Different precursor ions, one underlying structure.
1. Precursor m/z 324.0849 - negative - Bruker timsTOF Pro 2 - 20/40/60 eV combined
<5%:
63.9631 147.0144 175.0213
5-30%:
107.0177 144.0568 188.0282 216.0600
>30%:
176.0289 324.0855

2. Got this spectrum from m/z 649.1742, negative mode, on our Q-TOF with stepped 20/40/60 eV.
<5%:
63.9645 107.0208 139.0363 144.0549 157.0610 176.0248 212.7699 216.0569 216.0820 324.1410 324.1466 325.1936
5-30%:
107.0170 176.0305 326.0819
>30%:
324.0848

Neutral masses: 325.0922 from 324.0849 as [M-H]-; 325.0907 from 649.1742 as [2M-H]-.
Formula: C14H19N3O2S2
Fragments: from the [2M-H]- precursor, 324.0848 C14H18N3O2S2-; 176.0305 C8H6N3S-; 107.0170 C3H7O2S-
Smiles: CC(C)S(=O)(=O)CCCSc1nnc(-c2ccccc2)[nH]1
